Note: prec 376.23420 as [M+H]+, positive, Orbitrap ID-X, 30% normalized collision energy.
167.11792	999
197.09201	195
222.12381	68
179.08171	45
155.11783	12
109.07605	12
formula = C19H29N5O3
fragments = 222.12381 C11H16N3O2+; 179.08171 C9H11N2O2+; 167.11792 C9H15N2O+
groups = amide, methoxy, pyrazole
smiles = COCCn1nc(C)c(CN(C)C(=O)c2n[nH]c3c2CC(C)OC3C)c1C
